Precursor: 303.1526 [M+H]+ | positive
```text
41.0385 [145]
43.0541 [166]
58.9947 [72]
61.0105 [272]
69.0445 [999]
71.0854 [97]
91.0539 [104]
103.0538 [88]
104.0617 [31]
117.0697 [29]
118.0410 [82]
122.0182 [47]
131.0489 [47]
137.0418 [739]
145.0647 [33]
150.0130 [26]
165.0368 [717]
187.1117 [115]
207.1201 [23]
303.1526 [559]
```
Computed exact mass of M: 302.1453
What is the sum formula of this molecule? C17H22N2OS
Which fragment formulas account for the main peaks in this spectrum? 165.0368 C9H9OS+; 137.0418 C8H9S+; 69.0445 C3H5N2+; 43.0541 C3H7+; 41.0385 C3H5+
State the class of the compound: Phenol ethers
Identify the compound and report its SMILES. c1nccn1C(=CSC)c1ccccc1OCCCCC
Exam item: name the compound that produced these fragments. Neticonazole
Instrument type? Orbitrap ID-X
CE: NCE 20/30/60 merged
